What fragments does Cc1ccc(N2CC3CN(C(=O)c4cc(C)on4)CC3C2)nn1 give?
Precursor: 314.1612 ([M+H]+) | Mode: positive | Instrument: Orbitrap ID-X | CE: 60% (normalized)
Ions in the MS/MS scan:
- BIG PEAKS (over 30%): 95.060 [C5H7N2+], 122.071 [C6H8N3+], 160.087 [C9H10N3+], 162.103 [C9H12N3+], 205.145 [C11H17N4+]
- MID-SIZE PEAKS (5 to 30%): 44.049 [C2H6N+], 67.054 [C5H7+], 80.049 [C5H6N+], 82.065 [C5H8N+], 94.065 [C6H8N+], 108.068 [C6H8N2+], 110.071 [C5H8N3+], 124.087 [C6H10N3+], 136.087 [C7H10N3+], 138.102 [C7H12N3+], 146.071 [C8H8N3+], 148.087 [C8H10N3+], 172.087 [C10H10N3+], 174.103 [C10H12N3+], 203.129 [C11H15N4+]
